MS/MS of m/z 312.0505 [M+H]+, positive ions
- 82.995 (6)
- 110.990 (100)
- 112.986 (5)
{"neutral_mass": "311.0428", "candidate_formulas": "C14H11F2NO3S (+1.5 ppm), C10H10F4N3O2P (-4.7 ppm), C8H14ClN5O4S (-7.3 ppm), C20H9NOS (+8.8 ppm); 69 CHNOPSFCl formulas within 10 ppm", "formula": "C14H11F2NO3S", "fragments": "110.990 C5H3OS+, 82.995 C4H3S+", "smiles": "COC(=O)C(NC(=O)c1ccsc1)c1cc(F)ccc1F", "instrument": "Bruker timsTOF Pro 2", "collision_energy": "40 eV", "ccs": "163.2"}
